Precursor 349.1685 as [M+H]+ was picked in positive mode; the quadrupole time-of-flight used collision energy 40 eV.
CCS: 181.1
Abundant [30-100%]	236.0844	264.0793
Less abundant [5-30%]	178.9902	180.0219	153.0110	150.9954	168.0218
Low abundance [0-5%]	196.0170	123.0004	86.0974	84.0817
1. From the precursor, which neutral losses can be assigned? C5H11N (piperidine) to 264.0793
2. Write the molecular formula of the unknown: C19H25ClN2O2
3. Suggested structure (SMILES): O=C(Cc1c(Cl)cccc1C(=O)N1CCCCC1)N1CCCCC1
